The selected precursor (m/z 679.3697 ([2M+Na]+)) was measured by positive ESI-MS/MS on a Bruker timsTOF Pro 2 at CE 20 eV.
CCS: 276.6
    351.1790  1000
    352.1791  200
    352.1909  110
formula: C18H24N4O2
